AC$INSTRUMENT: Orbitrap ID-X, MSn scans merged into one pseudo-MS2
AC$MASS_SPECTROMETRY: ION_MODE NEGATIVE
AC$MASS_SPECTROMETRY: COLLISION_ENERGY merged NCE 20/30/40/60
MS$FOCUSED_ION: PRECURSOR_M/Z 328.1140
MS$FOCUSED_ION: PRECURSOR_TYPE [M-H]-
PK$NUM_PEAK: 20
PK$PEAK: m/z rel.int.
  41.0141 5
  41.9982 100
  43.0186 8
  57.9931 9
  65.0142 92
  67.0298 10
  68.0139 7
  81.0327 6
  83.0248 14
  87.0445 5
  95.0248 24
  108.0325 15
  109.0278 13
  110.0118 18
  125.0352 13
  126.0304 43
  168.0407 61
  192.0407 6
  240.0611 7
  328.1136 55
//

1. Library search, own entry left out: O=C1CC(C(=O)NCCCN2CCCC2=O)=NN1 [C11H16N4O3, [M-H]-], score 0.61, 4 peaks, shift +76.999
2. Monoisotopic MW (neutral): 329.1223
3. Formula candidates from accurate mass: C14H17F6NO (-0.5 ppm), C14H20FN3O3S (+1.0 ppm), C13H19N3O7 (-3.1 ppm); 27 CHNOPSFCl formulas within 5 ppm
4. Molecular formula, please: C13H19N3O7
5. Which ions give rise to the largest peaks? 168.0407 C6H6N3O3-; 126.0304 C4H4N3O2-; 95.0248 C4H3N2O-; 65.0142 C3HN2-; 41.9982 CNO-
6. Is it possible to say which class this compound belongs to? Nucleosides, nucleotides, and analogues / Pyrimidine nucleosides
7. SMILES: CC(C)C(=O)OCC1OC(n2ccc(NO)nc2=O)C(O)C1O
